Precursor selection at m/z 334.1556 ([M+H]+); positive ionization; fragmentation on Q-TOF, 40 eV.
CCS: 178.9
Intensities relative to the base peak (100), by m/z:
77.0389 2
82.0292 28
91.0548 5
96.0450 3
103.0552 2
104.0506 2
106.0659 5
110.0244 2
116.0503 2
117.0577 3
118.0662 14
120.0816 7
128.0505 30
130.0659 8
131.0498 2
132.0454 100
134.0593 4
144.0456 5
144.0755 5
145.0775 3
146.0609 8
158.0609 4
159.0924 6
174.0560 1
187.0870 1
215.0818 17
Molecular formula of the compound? C20H19N3O2. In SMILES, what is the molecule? Cc1cc(C(=O)Nc2ccccc2CN2CCc3ccccc32)on1.
